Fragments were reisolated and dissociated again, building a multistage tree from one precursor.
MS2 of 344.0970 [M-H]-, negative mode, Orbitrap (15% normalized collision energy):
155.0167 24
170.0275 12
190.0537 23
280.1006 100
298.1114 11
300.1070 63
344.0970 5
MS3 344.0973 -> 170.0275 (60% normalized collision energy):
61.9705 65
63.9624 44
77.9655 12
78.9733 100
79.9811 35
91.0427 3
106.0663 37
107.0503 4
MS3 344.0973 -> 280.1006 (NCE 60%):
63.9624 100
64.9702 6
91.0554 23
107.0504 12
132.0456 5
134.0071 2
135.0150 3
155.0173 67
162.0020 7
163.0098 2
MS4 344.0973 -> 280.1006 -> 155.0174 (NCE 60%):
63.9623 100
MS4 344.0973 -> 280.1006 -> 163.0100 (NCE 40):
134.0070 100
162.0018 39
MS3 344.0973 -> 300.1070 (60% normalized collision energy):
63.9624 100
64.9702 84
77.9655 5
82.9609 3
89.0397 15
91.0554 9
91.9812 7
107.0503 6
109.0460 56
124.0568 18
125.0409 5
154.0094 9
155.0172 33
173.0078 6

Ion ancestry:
C15H19FNO5S- -(C8H11FO3)-> C7H8NO2S-
C15H19FNO5S- -(CHFO2)-> C14H18NO3S- -(C7H11NO)-> C7H7O2S-
C15H19FNO5S- -(CO2)-> C14H19FNO3S-
formula: C15H20FNO5S
smiles: OC(=O)c1cc(C)cc(S(=O)(=O)NCC2CCOCC2C)c1F
